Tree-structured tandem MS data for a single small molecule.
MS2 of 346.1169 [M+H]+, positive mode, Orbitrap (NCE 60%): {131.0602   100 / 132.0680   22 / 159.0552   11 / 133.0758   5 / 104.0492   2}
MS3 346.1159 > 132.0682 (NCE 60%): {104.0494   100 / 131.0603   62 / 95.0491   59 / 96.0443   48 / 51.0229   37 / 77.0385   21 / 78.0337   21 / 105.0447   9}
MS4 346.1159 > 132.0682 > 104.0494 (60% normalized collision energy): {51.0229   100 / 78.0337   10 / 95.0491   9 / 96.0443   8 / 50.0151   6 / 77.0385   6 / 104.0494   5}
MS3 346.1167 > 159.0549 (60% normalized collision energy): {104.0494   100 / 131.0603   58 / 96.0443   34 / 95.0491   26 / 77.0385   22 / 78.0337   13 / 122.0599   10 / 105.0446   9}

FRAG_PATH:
C18H15F3N3O+ -(C10H7F3NO)-> C8H8N2+ -(CH2N)-> C7H6N+
C18H15F3N3O+ -(C9H8F3N)-> C9H7N2O+
formula: C18H14F3N3O
smiles: O=C(Cc1c[nH]c2ncccc12)N1CCc2c1cccc2C(F)(F)F
